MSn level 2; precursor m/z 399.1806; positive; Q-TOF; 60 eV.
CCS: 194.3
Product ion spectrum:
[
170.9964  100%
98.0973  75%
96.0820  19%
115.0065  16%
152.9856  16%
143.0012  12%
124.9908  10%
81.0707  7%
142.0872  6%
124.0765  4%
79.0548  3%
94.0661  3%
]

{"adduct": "[M+H]+", "neutral_mass": "398.1721", "formula": "C18H27ClN4O4", "rdbe": "7", "smiles": "CC(C)Oc1ncc(Cl)cc1NC(=O)N1CCCC(N(C)CC(=O)O)CC1", "name": "2-[(1-{[5-chloro-2-(propan-2-yloxy)pyridin-3-yl]carbamoyl}azepan-4-yl)(methyl)amino]acetic acid"}
